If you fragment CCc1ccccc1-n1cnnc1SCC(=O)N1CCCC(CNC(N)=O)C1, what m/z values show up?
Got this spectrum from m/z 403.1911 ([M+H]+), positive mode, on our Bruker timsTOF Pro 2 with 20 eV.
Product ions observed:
403.191:50[C19H27N6O2S+] 388.164:3[C18H24N6O2S+] 386.164:35[C19H24N5O2S+] 360.184:15[C18H26N5OS+] 248.067:7 246.070:100[C12H12N3OS+] 158.129:12[C7H16N3O+]
